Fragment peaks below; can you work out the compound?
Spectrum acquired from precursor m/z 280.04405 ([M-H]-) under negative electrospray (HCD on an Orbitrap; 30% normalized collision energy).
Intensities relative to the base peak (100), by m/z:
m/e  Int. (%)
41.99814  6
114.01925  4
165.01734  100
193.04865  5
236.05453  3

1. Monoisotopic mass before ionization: 281.0522
2. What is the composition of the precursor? C13H11FNO3S-
3. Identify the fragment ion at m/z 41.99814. CNO-
4. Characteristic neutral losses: CO2 (carbon dioxide) to 236.05453
5. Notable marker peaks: 41.99814 = cyanate
6. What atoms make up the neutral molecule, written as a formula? C13H12FNO3S
7. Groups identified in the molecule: carboxylic acid, amide, benzene ring, thiophene, aryl fluoride
8. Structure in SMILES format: Cc1c(C(=O)NC(C)C(=O)O)sc2ccc(F)cc12
